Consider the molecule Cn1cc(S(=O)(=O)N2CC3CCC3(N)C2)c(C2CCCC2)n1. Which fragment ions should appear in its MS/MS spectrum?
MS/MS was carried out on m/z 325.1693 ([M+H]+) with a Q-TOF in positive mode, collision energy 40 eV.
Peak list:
71.061 (62)
94.065 (46)
141.049 (100)
148.022 (47)
151.033 (76)
153.048 (75)
167.064 (31)
177.049 (86)
